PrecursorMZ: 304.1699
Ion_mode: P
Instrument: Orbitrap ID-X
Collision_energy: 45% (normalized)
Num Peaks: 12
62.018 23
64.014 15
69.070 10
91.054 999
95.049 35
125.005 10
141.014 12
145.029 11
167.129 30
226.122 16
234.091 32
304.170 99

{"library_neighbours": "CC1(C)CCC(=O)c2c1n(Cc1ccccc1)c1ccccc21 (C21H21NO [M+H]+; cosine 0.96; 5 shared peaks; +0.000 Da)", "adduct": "[M+H]+", "neutral_mass": "303.1623", "candidate_formulas": "C21H21NO (+1.0 ppm), C8H20F3N7O2 (-1.4 ppm), C13H22F5NO (+1.5 ppm), C9H24F2N5O2P (-3.1 ppm), C13H25N3O3S (+3.2 ppm); 9 CHNOPSFCl formulas within 5 ppm", "formula": "C21H21NO", "fragments": "91.054 C7H7+", "diagnostic_ions": "91.054 = benzyl/tropylium", "smiles": "OC(CC(Nc1ccccc1)c1ccccc1)c1ccccc1"}
